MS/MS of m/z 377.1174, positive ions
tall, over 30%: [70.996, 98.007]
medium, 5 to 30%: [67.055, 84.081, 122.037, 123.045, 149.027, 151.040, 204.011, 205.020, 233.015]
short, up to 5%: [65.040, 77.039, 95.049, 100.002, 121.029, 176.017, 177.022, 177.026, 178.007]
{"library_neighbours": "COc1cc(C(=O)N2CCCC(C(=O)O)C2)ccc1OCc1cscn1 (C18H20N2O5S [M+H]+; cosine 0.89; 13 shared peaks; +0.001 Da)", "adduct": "[M+H]+", "candidate_formulas": "C18H20N2O5S (+2.2 ppm), C16H22F2N2O2S2 (+2.8 ppm), C14H21F5N2S2 (+9.3 ppm); 135 CHNOPSFCl formulas within 10 ppm", "formula": "C18H20N2O5S", "precursor_ion": "C18H21N2O5S+", "groups": "carboxylic acid, amide, methoxy, benzene ring, piperidine, thiazole", "smiles": "COc1cc(C(=O)N2CCC(C(=O)O)CC2)ccc1OCc1cscn1", "instrument": "Bruker timsTOF Pro 2", "collision_energy": "60 eV", "ccs": "195.2"}
